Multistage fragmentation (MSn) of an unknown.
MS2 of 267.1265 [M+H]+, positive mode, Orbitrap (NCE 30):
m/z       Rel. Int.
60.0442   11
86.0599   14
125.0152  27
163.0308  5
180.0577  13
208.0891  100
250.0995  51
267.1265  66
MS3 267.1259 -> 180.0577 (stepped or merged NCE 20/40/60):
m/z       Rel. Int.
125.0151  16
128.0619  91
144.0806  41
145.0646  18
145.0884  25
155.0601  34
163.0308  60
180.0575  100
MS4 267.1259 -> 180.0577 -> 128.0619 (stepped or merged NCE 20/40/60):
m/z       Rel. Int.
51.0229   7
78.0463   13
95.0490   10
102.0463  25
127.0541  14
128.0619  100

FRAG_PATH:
C14H20ClN2O+ -(C4H9NO)-> C10H11ClN+ -(ClH3N)-> C10H8+
FORMULA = C14H19ClN2O
SMILES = CC(=O)NC1CCNC(Cc2ccc(Cl)cc2)C1
